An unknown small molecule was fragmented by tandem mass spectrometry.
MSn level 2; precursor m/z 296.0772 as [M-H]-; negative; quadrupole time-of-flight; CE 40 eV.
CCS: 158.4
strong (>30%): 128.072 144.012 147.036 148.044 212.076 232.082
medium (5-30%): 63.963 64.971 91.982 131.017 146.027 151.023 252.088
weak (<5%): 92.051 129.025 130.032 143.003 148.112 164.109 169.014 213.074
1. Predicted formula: C11H17F2NO4S
2. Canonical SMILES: O=C(O)C1CCCN(S(=O)(=O)CC2CC(F)(F)C2)C1
3. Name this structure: 1-[(3,3-difluorocyclobutyl)methanesulfonyl]piperidine-3-carboxylic acid
